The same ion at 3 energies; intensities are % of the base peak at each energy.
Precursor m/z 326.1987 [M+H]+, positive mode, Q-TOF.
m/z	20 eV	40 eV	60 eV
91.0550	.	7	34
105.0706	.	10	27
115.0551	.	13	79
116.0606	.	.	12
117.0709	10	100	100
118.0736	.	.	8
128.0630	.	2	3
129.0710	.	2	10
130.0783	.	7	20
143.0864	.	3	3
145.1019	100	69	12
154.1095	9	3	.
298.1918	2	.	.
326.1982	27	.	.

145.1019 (C11H13+) dominates at low energy and 117.0709 (C9H9+) at high energy.
Question: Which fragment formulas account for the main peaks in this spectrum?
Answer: 145.1019 C11H13+; 130.0783 C10H10+; 129.0710 C10H9+; 117.0709 C9H9+; 115.0551 C9H7+; 105.0706 C8H9+; 91.0550 C7H7+
Question: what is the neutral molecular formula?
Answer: C18H23N5O
Question: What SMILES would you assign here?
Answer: Cc1ccccc1C1(C(=O)N2CCCC(c3nnn[nH]3)C2)CCC1
